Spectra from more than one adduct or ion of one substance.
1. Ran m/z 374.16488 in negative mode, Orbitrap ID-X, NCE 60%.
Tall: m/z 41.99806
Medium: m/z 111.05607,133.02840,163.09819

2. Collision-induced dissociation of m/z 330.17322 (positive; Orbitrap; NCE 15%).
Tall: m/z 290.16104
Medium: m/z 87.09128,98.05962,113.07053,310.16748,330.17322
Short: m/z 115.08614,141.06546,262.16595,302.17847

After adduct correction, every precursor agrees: 329.1667 from 374.16488 as [M+HCOO]-, 329.1659 from 330.17322 as [M+H]+.
1. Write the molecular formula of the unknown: C14H21F2N5O2
2. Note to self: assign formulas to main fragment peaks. from the [M+HCOO]- precursor, 111.05607 C5H7N2O-, 41.99806 CNO-
3. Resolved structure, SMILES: CC(C)Cn1ncc(NC(=O)N2CCNC(=O)C2C)c1C(F)F
